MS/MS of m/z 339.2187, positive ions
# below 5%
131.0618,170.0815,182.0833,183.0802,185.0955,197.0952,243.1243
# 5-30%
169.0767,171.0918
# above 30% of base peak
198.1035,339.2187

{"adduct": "[M+H]+", "neutral_mass": "338.2107", "formula": "C20H26N4O", "fragments": "198.1035 C12H12N3+; 171.0918 C11H11N2+; 169.0767 C11H9N2+", "groups": "amide, aniline nitrogen, benzene ring, pyrimidine", "smiles": "Cc1ccnc(-c2ccc(NCC(=O)NC3CCC(C)CC3)cc2)n1", "instrument": "Bruker timsTOF Pro 2", "collision_energy": "stepped 20/40/60 eV", "ccs": "199.5"}
